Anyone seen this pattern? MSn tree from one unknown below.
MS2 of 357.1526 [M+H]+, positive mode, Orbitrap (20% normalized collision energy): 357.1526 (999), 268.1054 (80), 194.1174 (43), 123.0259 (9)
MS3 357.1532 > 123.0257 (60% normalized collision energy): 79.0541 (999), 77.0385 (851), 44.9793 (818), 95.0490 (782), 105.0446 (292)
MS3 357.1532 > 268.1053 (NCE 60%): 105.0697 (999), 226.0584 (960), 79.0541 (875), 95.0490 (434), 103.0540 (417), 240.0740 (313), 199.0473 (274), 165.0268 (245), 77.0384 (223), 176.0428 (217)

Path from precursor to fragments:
C16H20F3N4O2+ -(C3H7NO2)-> C13H13F3N3+
- Molecular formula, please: C16H19F3N4O2
- Deduced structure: CN1CC2(CC3CCC(C2)N3c2nccc(C(F)(F)F)n2)OCC1=O
